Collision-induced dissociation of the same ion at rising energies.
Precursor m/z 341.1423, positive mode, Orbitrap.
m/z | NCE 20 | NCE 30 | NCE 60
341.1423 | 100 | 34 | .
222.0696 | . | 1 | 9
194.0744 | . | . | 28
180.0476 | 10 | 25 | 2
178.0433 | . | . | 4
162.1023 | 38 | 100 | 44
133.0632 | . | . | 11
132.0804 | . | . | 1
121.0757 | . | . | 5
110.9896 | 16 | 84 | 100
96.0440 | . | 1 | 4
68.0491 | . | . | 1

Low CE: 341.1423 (C18H21N4OS+) most intense. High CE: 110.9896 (C5H3OS+) most intense.
Question: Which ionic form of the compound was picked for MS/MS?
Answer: [M+H]+
Question: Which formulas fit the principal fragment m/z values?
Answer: 180.0476 C9H10NOS+, 162.1023 C9H12N3+, 133.0632 C7H7N3+, 110.9896 C5H3OS+
Question: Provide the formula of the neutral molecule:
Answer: C18H20N4OS
Question: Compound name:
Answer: 3-{2-PROPYL-3H-IMIDAZO[4,5-B]PYRIDIN-3-YL}-1-(THIOPHENE-3-CARBONYL)PYRROLIDINE
Question: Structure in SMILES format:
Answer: C(=O)(c1ccsc1)N1CCC(n2c(CCC)nc3cccnc32)C1
